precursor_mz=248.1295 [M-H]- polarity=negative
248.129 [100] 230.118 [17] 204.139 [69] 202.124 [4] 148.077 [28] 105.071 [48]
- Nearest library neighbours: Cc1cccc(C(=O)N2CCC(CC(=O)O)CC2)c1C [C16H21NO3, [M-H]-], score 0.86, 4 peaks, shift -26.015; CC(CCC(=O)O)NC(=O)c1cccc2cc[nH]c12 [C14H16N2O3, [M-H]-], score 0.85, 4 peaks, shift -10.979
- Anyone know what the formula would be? C14H19NO3
- Which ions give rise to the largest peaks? 230.118 C14H16NO2-, 204.139 C13H18NO-, 202.124 C13H16NO-, 148.077 C9H10NO-, 105.071 C8H9-
- Losses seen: H2O (water) to 230.118, CO2 (carbon dioxide) to 204.139, CH2O2 (formic acid (or H2O + CO)) to 202.124
- Please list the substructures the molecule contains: carboxylic acid; amide; benzene ring
- Tentative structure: Cc1cccc(C)c1C(=O)NCC(C)CC(=O)O
- Instrument: Bruker timsTOF Pro 2
- Collision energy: 20/40/60 eV combined
- CCS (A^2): 162.8
